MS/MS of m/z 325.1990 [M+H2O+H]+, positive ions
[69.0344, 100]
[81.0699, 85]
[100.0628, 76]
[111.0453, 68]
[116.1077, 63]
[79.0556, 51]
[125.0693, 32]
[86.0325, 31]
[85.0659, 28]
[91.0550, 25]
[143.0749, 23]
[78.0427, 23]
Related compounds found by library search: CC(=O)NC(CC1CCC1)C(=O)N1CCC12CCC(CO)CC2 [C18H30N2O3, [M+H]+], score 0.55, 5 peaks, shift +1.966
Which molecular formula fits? C14H22N6O2
What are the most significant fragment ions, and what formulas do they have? 116.1077 C6H14NO+, 111.0453 C6H7O2+, 100.0628 C2H6N5+, 81.0699 C6H9+, 69.0344 C4H5O+
Any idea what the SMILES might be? CC1=C(C(=O)NCC2CCCOC2)C(C)n2nnnc2N1C
Instrument: Bruker timsTOF Pro 2
Collision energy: 60 eV
CCS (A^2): 174.5
